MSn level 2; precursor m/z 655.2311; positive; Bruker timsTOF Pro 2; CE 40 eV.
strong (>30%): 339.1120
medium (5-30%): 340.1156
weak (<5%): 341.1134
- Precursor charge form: [2M+Na]+
- Formula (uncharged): C17H17FN2O3
- Fragment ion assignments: 339.1120 C17H17FN2NaO3+
